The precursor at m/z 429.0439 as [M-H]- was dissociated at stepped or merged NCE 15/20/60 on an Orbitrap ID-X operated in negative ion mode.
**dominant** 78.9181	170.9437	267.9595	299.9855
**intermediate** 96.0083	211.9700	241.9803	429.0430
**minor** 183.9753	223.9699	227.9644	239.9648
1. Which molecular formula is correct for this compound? C20H19BrN2O4
2. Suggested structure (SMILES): O=C(OC)C(Cc1c[nH]c2ccccc12)NC(=O)COc1ccc(Br)cc1
